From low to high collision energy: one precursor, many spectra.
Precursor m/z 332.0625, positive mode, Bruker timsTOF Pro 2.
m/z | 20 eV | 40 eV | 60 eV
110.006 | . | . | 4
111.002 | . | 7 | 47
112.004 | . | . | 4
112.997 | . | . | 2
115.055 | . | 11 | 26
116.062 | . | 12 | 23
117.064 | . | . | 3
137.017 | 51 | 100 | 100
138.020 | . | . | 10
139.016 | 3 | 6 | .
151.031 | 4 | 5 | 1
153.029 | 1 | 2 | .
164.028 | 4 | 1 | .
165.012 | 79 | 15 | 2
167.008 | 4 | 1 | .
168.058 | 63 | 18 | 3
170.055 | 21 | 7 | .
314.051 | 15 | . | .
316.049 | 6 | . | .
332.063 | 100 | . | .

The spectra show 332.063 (C16H15ClN3OS+) as the strongest signal at low energy, with 137.017 (C6H5N2S+) taking its place at high energy.
1. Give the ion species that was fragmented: [M+H]+
2. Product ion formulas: 314.051 C16H13ClN3S+; 168.058 C9H11ClN+; 165.012 C7H5N2OS+; 137.017 C6H5N2S+; 116.062 C9H8+; 115.055 C9H7+
3. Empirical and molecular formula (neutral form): C16H14ClN3OS
4. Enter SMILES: O=C(Cc1cn2ccsc2n1)NC1(c2cccc(Cl)c2)CC1
